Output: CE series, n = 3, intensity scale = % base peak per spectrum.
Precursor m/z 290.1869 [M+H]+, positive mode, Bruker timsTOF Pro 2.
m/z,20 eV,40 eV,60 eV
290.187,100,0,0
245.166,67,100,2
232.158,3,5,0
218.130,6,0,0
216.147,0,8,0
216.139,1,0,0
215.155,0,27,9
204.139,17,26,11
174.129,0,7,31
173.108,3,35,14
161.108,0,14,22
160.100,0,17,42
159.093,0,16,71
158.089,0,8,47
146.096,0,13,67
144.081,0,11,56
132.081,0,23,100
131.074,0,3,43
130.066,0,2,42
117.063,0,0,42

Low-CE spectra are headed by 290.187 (C16H24N3O2+); high-CE spectra are headed by 132.081 (C9H10N+).
Molecular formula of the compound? C16H23N3O2
Give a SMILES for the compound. CC1(CNc2ccc3c(c2)CN(CC(N)=O)CC3)COC1
Which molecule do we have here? 2-(7-{[(3-methyloxetan-3-yl)methyl]amino}-1,2,3,4-tetrahydroisoquinolin-2-yl)acetamide
